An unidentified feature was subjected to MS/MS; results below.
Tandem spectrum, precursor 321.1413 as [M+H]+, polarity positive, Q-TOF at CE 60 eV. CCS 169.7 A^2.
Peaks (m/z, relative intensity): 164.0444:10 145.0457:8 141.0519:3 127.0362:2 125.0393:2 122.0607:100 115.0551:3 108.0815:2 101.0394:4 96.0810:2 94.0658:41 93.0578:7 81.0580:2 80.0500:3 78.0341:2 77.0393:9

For [M+H]+ the neutral molecule weighs 321.1413 - 1.0073 = 320.1340.
Within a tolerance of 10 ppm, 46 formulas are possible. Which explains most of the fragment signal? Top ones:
C12H24N4O2S2 -0.1 ppm, 96%
C17H18F2N2O2 +1.2 ppm, 100%
C12H16N8O3 -1.6 ppm, 96%
C14H25ClN2O2S +4.7 ppm, 96%
C17H21FN2OS -5.7 ppm, 100%
Rather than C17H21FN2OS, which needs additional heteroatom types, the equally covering C17H18F2N2O2 is selected (+1.2 ppm, RDBE 9).
Can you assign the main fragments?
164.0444 C10H6F2+, loss of C7H13N2O2
141.0519 C8H7F2+, loss of C9H12N2O2
93.0578 C6H7N+, loss of C11H12F2NO2
Q: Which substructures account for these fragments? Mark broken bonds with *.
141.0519 *CC(*)c1ccc(F)c(F)c1
93.0578 *c1[nH]c(C)cc1C
Verdict: 5-(3,4-difluorophenyl)-1-(3,5-dimethyl-1H-pyrrole-2-carbonyl)pyrrolidin-3-ol, formula C17H18F2N2O2, SMILES Cc1cc(C)c(C(=O)N2CC(O)CC2c2ccc(F)c(F)c2)[nH]1.
